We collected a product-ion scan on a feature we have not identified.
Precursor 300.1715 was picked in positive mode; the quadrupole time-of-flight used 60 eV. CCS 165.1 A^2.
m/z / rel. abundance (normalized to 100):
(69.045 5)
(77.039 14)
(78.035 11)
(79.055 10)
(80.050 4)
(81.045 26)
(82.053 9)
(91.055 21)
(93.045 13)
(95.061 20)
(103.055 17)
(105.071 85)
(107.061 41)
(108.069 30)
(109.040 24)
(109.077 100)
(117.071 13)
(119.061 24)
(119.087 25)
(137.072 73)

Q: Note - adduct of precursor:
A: [M+H]+
Q: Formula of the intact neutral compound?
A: C17H21N3O2
Q: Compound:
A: N-[3-(1H-imidazol-2-yl)oxolan-3-yl]-3-(2-methylphenyl)propanamide
Q: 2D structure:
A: Cc1ccccc1CCC(=O)NC1(c2ncc[nH]2)CCOC1
